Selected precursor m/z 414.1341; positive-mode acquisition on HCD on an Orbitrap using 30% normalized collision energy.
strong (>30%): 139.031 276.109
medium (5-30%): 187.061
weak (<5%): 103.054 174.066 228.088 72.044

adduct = [M+H]+
neutral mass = 413.1255
formula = C20H20ClN5O3
groups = tertiary amine; aniline nitrogen; nitro; benzene ring; piperazine; pyrimidine; aryl chloride
smiles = CC(c1ccccc1Cl)N1CCN(c2cc3nc[nH]c(=O)c3cc2[N+](=O)[O-])CC1
